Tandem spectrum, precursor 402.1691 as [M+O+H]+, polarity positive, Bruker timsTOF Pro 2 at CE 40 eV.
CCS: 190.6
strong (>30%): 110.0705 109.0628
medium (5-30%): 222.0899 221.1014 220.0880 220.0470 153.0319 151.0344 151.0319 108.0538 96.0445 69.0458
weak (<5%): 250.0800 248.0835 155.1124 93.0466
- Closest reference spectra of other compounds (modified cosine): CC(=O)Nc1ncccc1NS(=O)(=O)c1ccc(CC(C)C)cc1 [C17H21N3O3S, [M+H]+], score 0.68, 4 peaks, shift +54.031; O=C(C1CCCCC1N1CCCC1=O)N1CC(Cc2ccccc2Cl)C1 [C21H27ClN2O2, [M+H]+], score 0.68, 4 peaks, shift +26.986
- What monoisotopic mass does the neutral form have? 385.1669
- What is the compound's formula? C20H24ClN5O
- Assign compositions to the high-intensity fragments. 222.0899 C15H12NO+, 220.0880 C13H15ClN+, 110.0705 C5H8N3+, 109.0628 C7H9O+, 108.0538 C5H6N3+
- Rings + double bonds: 11
- Give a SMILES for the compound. CN(Cc1nccc(N)n1)C1CCN(C(=O)C2(c3cccc(Cl)c3)CC2)C1
